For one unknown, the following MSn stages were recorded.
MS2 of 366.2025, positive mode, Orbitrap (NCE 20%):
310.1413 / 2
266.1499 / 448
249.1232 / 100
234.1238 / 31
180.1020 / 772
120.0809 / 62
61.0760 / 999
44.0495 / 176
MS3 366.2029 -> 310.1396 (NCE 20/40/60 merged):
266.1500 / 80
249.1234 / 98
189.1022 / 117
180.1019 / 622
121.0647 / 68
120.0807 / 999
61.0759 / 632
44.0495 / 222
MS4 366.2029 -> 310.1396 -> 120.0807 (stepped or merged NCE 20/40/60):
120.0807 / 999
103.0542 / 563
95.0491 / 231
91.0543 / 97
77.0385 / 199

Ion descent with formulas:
C18H28N3O5+ -(C4H8)-> C14H20N3O5+ -(C6H10N2O5)-> C8H10N+
adduct	[M+H]+
formula	C18H27N3O5
smiles	COC(=O)C(Cc1ccccc1)NC(=O)NCCNC(=O)OC(C)(C)C
name	methyl N-({2-[(tert-butoxycarbonyl)amino]ethyl}carbamoyl)-L-phenylalaninate
